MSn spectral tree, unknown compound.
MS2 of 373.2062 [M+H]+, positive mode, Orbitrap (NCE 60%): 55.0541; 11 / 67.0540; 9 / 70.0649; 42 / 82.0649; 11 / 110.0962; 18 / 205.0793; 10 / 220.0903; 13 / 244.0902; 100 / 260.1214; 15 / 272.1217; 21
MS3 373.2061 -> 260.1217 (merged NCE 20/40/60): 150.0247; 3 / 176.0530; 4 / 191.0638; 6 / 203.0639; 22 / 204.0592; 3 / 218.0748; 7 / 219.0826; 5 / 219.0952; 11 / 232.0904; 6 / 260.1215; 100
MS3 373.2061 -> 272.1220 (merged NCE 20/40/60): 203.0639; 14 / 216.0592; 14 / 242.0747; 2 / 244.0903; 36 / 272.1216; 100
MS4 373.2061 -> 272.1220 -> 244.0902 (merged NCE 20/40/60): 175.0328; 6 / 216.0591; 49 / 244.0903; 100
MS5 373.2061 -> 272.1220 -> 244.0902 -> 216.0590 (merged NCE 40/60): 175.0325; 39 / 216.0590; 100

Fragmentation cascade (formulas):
C20H29N4OS+ -(C6H11NO)-> C14H18N3S+
C20H29N4OS+ -(C5H11NO)-> C15H18N3S+ -(C2H4)-> C13H14N3S+ -(C2H4)-> C11H10N3S+
Which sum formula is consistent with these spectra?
C20H28N4OS
Output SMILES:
O1CCC(N2CCC(Nc3nc(C)nc4sc5c(c34)CCCC5)C2)CC1
